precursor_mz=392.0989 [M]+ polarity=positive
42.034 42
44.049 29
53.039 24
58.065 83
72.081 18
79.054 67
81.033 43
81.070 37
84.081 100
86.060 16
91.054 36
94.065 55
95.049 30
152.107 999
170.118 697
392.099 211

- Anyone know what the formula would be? C19H22NO4S2+
- Main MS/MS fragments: 170.118 C9H16NO2+; 152.107 C9H14NO+; 94.065 C6H8N+; 84.081 C5H10N+; 81.033 C5H5O+; 79.054 C6H7+; 58.065 C3H8N+; 42.034 C2H4N+
- Proposed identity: Tiotropium
- Propose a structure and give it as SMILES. C[N+]1(C)C2CC(OC(=O)C(O)(c3cccs3)c3cccs3)CC1C1OC12
- Instrument: Orbitrap ID-X, MSn scans merged into one pseudo-MS2
- Energy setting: stepped or merged NCE 20/40/45/60
